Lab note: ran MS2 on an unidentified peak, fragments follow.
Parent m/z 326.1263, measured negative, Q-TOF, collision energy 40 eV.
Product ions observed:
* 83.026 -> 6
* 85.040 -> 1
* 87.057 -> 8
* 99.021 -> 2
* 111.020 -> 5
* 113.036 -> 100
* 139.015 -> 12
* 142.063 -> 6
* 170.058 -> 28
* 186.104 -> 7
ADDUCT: [M-H]-
FRAGMENTS: 186.104 C11H12N3-, 170.058 C6H8N3O3-, 142.063 C5H8N3O2-, 139.015 C5H3N2O3-, 113.036 C4H5N2O2-, 111.020 C4H3N2O2-, 87.057 C3H7N2O-, 83.026 C3H3N2O-
FORMULA: C16H17N5O3
RDBE: 11
GROUPS: amide; imide; urea; benzene ring; pyrazole
SMILES: c1(CN(C)C(=O)CN2C(=O)CNC2=O)cc(-c2ccccc2)[nH]n1
